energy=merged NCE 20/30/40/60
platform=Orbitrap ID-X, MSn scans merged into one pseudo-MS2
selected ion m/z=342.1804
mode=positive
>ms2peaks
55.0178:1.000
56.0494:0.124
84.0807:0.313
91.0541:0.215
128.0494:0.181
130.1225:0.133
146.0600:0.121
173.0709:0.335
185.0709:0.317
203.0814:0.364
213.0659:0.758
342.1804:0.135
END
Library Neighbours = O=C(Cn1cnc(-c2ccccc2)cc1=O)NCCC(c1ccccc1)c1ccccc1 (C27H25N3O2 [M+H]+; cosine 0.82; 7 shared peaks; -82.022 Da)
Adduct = [M+H]+
Neutral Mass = 341.1739
Candidate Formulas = C16H27ClF3NO (-0.6 ppm), C19H23N3O3 (-2.4 ppm), C12H23N9OS (-4.4 ppm), C17H22F3N3O (+4.8 ppm); 20 CHNOPSFCl formulas within 5 ppm
Formula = C19H23N3O3
Diagnostic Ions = 84.0807 = tetrahydropyridinium (piperidine type)
Smiles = CCOC1CCCN(C(=O)Cn2cnc(-c3ccccc3)cc2=O)C1
